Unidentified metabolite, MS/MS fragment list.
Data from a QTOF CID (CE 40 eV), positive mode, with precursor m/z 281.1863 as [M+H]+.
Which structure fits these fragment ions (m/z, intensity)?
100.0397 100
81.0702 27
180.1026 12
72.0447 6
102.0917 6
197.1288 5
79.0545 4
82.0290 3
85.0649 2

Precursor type [M+H]+; M(neutral) = 281.1863 - 1.0073 = 280.1790 Da.
13 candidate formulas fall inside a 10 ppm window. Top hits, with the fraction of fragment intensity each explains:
C15H24N2O3 +1.2 ppm, 100%
C8H24N8OS -1.3 ppm, 96%
C9H25N6O2P +4.9 ppm, 96%
C8H21FN8O2 +6.7 ppm, 96%
Consensus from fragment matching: C15H24N2O3 (+1.2 ppm error, RDBE 5).
Fragments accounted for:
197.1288 C10H17N2O2+, loss of C5H8O
180.1026 C10H14NO2+, loss of C5H11NO
102.0917 C5H12NO+, loss of C10H13NO2
100.0397 C4H6NO2+, loss of C11H19NO
81.0702 C6H9+, loss of C9H16N2O3
79.0545 C6H7+, loss of C9H18N2O3
72.0447 C3H6NO+, loss of C12H19NO2
Substructures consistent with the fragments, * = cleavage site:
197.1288 *NC1CCC(N2C(=O)CCC2=O)CC1
180.1026 *C1CCC(N2C(=O)CCC2=O)CC1
102.0917 *NC(=O)CCCC
100.0397 *N1C(=O)CCC1=O
Spectrum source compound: CCCCC(=O)NC1CCC(N2C(=O)CCC2=O)CC1, C15H24N2O3.
